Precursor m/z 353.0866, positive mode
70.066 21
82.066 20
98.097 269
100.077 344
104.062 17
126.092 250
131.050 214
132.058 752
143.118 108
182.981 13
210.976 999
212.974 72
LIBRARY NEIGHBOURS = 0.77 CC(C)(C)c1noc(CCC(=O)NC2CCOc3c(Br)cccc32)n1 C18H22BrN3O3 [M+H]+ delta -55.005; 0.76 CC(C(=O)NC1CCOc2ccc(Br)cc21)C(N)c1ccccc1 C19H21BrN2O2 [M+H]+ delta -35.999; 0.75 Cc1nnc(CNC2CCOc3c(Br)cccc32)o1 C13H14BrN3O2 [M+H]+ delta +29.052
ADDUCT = [M+H]+
NEUTRAL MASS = 352.0786
FORMULA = C16H21BrN2O2
SMILES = CC1NCCCC1C(=O)NC1CCOc2ccc(Br)cc21
INSTRUMENT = Bruker timsTOF Pro 2
COLLISION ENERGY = 40 eV
CCS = 178.3
